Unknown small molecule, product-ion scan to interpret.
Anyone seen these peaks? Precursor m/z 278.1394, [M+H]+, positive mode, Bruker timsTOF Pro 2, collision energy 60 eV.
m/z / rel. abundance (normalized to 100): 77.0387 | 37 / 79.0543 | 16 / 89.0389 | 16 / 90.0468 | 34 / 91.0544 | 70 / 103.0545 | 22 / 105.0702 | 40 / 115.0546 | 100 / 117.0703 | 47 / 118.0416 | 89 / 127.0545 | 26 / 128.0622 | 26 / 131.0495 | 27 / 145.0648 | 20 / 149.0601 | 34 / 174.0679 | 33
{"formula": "C15H19NO4", "smiles": "O=C(O)CCN1CCCC1c1cccc2c1OCCO2"}
